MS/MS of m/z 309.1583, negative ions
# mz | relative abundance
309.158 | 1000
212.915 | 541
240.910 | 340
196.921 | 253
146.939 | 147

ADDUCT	[M+Cl]-
FORMULA	C13H26N2O4
PRECURSOR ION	C13H26ClN2O4-
RDBE	2
INSTRUMENT	Orbitrap ID-X
COLLISION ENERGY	NCE 20
